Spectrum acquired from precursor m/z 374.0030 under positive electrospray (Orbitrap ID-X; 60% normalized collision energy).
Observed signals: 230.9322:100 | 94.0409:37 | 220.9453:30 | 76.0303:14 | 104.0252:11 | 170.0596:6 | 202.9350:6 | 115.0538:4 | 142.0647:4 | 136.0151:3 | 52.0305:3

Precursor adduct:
[M+H]+
Which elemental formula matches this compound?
C17H12INO
Propose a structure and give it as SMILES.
O=C(c1ccc(I)cc1)c1c[nH]cc1-c1ccccc1
